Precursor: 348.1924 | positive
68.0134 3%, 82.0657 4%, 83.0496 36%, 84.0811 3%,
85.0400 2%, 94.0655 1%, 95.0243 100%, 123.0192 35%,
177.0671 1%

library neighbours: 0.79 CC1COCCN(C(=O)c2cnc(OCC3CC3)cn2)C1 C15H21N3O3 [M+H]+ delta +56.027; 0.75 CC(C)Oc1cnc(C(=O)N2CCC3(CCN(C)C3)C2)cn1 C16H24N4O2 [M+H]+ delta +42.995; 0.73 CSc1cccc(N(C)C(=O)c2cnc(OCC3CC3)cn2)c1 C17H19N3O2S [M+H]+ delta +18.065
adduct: [M+H]+
candidate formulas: C18H25N3O4 (+1.8 ppm), C16H27F2N3OS (+2.4 ppm), C14H29F3NO3P (+4.1 ppm), C13H26ClN7O2 (+4.2 ppm), C15H26F5NO2 (-9.4 ppm); 34 CHNOPSFCl formulas within 10 ppm
formula: C18H25N3O4
fragments: 123.0192 C5H3N2O2+; 95.0243 C4H3N2O+; 83.0496 C5H7O+; 82.0657 C5H8N+; 68.0134 C3H2NO+
groups: amide; morpholine
smiles: O=C(c1cnc(OCC2CC2)cn1)N1CC(CC)OC2(CCOC2)C1
instrument: Bruker timsTOF Pro 2
collision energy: 60 eV
ccs: 187.7
